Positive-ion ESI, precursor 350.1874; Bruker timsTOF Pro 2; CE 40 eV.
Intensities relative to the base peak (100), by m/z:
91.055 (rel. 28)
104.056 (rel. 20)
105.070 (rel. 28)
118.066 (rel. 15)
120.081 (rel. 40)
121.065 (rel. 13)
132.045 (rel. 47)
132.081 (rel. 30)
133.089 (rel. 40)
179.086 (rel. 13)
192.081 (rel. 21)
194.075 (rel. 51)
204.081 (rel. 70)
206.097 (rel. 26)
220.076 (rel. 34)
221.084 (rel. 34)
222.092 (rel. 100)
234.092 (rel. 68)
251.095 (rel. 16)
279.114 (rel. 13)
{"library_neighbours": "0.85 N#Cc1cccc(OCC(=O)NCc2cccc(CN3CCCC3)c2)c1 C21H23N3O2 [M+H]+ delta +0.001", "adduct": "[M+H]+", "formula": "C21H23N3O2", "fragments": "234.092 C16H12NO+; 222.092 C15H12NO+; 204.081 C15H10N+; 132.045 C8H6NO+; 120.081 C8H10N+", "diagnostic_ions": "91.055 = benzyl/tropylium", "smiles": "N#Cc1ccc(OCC(=O)NCc2cccc(CN3CCCC3)c2)cc1"}
